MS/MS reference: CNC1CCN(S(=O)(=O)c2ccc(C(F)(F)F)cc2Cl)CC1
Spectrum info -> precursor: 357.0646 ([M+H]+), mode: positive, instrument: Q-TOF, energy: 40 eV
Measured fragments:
BIG PEAKS at m/z 178.988; 206.994; 242.950; 326.023.
MID-SIZE PEAKS at m/z 82.066; 83.074; 271.977.
